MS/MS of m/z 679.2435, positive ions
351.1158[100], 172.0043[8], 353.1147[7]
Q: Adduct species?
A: [2M+Na]+
Q: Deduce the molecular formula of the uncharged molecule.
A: C15H21FN2O3S
Q: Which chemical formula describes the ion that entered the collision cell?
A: C30H42F2N4NaO6S2+
Q: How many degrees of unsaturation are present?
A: 6
Q: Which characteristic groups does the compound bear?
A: sulfone, urea, benzene ring, aryl fluoride
Q: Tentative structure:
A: CS(=O)(=O)CCNC(=O)N(Cc1ccccc1F)C1CCC1
Q: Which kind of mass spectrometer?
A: Bruker timsTOF Pro 2
Q: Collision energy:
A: stepped 20/40/60 eV
Q: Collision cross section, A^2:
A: 247.9
